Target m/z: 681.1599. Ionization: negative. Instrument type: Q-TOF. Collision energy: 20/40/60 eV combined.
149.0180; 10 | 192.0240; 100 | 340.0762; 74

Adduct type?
[2M-H]-
Formula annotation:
C17H15N3O3S
SMILES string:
O=C(O)C(CNC(=O)c1cc(-c2cccs2)[nH]n1)c1ccccc1
Name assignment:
2-phenyl-3-{[5-(thiophen-2-yl)-1H-pyrazol-3-yl]formamido}propanoic acid
